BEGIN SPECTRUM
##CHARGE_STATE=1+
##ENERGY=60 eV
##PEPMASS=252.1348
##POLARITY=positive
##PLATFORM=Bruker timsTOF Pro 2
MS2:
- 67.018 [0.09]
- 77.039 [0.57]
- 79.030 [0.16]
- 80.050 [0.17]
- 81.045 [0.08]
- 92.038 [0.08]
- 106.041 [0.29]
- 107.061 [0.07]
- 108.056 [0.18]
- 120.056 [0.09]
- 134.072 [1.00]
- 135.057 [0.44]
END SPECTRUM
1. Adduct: [M+H]+
2. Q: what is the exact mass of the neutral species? 251.1270
3. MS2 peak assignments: 135.057 C7H7N2O+; 134.072 C7H8N3+; 120.056 C6H6N3+; 108.056 C5H6N3+; 106.041 C5H4N3+; 92.038 C5H4N2+; 79.030 C4H3N2+; 67.018 C4H3O+
4. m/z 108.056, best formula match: C5H6N3+
5. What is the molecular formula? C12H17N3O3
6. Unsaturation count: 6
7. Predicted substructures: amide, pyrazole
8. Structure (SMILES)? CC1Cc2c(C(=O)NC3COC3)n[nH]c2C(C)O1
9. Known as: rac-(5R,7S)-5,7-dimethyl-N-(oxetan-3-yl)-1H,4H,5H,7H-pyrano[3,4-c]pyrazole-3-carboxamide
